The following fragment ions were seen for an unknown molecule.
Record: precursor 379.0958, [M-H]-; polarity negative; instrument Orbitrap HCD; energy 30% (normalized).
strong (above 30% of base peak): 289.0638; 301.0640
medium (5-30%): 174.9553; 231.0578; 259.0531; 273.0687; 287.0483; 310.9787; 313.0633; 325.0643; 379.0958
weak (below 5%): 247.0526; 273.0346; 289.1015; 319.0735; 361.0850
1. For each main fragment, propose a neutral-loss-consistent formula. 301.0640 C17H14ClO3-; 289.0638 C16H14ClO3-; 287.0483 C16H12ClO3-; 259.0531 C15H12ClO2-; 231.0578 C14H12ClO-
2. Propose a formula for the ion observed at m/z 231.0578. C14H12ClO-
3. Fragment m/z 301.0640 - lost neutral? C2H6O3
4. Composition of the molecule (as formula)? C19H21ClO6
5. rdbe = 9
6. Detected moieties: phenol, alcohol, benzene ring, aryl chloride
7. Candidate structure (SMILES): OCC1OC(c2ccc(Cl)c(Cc3ccc(O)cc3)c2)C(O)C(O)C1O
